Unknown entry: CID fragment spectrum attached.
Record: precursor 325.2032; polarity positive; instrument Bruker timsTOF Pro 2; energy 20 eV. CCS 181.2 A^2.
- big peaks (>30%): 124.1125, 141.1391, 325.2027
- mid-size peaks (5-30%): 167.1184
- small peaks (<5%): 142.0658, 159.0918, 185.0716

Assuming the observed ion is [M+H]+, M is 325.2032 - 1.0073 = 324.1959 Da.
23 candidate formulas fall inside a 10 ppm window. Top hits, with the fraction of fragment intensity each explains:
C16H25FN4O2 -0.7 ppm, 98%
C17H29N2O2P -2.3 ppm, 98%
C19H24N4O +2.8 ppm, 100%
C9H22F2N10O +4.0 ppm, 99%
C16H28N4OS -7.6 ppm, 98%
Rather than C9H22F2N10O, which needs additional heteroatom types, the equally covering C19H24N4O is selected (+2.8 ppm, RDBE 10).
Going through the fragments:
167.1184 C9H15N2O+, loss of C10H10N2
159.0918 C10H11N2+, loss of C9H14N2O
141.1391 C8H17N2+, loss of C11H8N2O
124.1125 C8H14N+, loss of C11H11N3O
The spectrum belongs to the C19H24N4O compound C=CCN1CCC(NC(=O)NCc2ccc3ncccc3c2)CC1.
